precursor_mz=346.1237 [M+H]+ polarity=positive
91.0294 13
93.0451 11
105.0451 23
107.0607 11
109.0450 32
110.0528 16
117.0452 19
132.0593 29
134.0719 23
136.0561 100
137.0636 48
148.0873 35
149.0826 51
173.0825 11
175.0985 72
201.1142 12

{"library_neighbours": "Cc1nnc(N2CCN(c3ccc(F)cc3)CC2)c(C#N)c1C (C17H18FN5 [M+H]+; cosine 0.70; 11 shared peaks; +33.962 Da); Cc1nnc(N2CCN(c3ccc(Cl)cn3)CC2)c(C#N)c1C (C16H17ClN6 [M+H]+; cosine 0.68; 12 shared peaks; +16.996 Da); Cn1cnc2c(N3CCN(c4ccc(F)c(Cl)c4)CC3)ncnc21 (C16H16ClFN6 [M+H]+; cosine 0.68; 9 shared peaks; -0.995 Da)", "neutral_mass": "345.1157", "formula": "C17H17ClFN5", "smiles": "Cc1nnc(N2CCN(c3ccc(F)cc3Cl)CC2)c(C#N)c1C", "instrument": "Bruker timsTOF Pro 2", "collision_energy": "60 eV", "ccs": "181.7"}
